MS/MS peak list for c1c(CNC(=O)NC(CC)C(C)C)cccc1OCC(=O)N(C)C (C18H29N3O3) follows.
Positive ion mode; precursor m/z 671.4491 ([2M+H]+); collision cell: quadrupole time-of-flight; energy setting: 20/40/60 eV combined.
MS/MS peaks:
336.2287 | 1.00; 192.1023 | 0.92; 209.1289 | 0.67; 121.0652 | 0.19; 164.1075 | 0.11; 153.1026 | 0.03; 102.1279 | 0.03; 181.0983 | 0.02; 161.0598 | 0.02
